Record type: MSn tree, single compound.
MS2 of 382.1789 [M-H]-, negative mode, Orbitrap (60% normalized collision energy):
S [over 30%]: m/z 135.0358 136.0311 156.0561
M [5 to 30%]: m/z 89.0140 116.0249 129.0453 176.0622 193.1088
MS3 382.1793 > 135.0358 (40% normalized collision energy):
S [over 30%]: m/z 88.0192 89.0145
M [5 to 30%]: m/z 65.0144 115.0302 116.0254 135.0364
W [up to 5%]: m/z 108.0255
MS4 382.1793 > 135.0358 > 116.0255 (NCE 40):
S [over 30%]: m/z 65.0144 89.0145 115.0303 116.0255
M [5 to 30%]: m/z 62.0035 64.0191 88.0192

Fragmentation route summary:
C19H21FN7O- -(C12H17N5O)-> C7H4FN2-
Question: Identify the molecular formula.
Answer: C19H22FN7O
Question: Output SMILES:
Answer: Cc1nc(C(=O)N(C)C)nc(N2CCC(Nc3ncc(C#N)cc3F)C2)c1C
